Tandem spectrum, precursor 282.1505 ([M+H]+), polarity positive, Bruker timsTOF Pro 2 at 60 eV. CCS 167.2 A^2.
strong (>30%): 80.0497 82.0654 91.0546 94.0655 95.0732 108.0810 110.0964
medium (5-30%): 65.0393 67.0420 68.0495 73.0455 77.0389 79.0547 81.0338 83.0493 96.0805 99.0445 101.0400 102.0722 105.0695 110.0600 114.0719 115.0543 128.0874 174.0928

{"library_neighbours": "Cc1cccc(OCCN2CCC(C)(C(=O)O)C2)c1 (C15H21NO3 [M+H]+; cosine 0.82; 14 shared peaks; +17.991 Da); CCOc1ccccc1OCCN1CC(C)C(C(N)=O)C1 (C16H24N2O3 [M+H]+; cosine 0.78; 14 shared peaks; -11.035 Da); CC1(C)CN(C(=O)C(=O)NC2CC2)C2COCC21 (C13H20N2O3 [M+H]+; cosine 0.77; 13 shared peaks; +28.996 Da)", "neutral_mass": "281.1427", "formula": "C15H20FNO3", "fragments": "110.0964 C7H12N+; 108.0810 C7H10N+; 95.0732 C6H9N+; 94.0655 C6H8N+; 91.0546 C7H7+", "smiles": "Cc1cccc(OCCN2CCC(CF)(C(=O)O)C2)c1"}
